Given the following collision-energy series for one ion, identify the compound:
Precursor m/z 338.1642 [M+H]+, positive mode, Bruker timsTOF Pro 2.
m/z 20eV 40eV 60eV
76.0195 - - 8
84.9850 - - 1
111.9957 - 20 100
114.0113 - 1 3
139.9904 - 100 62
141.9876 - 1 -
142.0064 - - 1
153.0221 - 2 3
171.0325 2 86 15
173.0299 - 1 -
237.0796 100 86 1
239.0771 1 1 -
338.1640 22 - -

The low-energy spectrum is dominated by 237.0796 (C12H14ClN2O+), the high-energy spectrum by 111.9957 (C5H3ClN+).
FRAGMENTS: 237.0796 C12H14ClN2O+; 171.0325 C7H8ClN2O+; 139.9904 C6H3ClNO+; 111.9957 C5H3ClN+
FORMULA: C17H24ClN3O2
SMILES: COC1CCN(C2CCCC2N(C)C(=O)c2cncc(Cl)c2)C1
